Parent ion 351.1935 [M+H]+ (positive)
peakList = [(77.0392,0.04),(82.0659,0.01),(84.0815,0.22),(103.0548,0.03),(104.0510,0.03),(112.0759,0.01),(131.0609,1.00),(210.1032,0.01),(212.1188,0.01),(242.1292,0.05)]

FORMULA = C19H22N6O
FRAGMENTS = 242.1292 C14H16N3O+; 131.0609 C8H7N2+; 84.0815 C5H10N+
DIAGNOSTIC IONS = 77.0392 = phenyl
GROUPS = amide; benzene ring; pyrrolidine; pyrazole
SMILES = O=C(Cc1ccc2[nH]ncc2c1)N1CCCC1Cn1cc(C2CC2)nn1
INSTRUMENT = Bruker timsTOF Pro 2
COLLISION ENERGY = 60 eV
CCS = 176.6
